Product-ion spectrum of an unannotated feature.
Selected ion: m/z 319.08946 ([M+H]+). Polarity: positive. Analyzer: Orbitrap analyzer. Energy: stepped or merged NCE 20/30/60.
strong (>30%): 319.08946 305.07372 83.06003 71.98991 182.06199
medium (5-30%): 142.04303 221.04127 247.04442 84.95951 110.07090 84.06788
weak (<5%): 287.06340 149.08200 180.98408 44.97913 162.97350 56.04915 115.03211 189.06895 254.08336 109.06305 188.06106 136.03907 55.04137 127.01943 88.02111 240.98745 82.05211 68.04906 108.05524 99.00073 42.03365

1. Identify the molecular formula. C11H18N4O3S2
2. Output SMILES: COCc1nsc(N2CCN(S(=O)(=O)C3CC3)CC2)n1
